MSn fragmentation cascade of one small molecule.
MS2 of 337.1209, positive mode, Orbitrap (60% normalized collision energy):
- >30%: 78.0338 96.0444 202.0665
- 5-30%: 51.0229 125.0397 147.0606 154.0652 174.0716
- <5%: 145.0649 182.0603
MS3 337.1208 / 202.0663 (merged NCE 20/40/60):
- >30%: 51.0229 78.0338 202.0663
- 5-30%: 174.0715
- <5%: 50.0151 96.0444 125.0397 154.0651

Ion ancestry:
C17H14FN6O+, minus C5H5N5 gives C12H9FNO+
adduct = [M+H]+
formula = C17H13FN6O
smiles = Fc1cc(CNc2ncnc3[nH]ncc23)ccc1Oc1cccnc1
